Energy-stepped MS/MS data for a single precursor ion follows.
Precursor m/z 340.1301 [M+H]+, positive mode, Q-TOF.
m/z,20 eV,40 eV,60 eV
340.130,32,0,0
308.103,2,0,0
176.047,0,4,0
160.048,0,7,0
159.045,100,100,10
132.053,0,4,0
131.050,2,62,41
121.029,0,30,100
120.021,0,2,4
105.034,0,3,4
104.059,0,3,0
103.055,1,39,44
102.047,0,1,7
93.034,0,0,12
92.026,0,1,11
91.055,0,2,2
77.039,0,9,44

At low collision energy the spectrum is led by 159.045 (C10H7O2+); at high energy, 121.029 (C7H5O2+) takes over.
Fragments: 159.045 C10H7O2+; 131.050 C9H7O+; 121.029 C7H5O2+; 103.055 C8H7+; 93.034 C6H5O+; 77.039 C6H5+
Formula: C18H17N3O4
Smiles: C#CCOc1ccc(C(=O)N2CCc3[nH]nc(C(=O)OC)c3C2)cc1
Name: methyl 5-[4-(prop-2-yn-1-yloxy)benzoyl]-1H,4H,5H,6H,7H-pyrazolo[4,3-c]pyridine-3-carboxylate
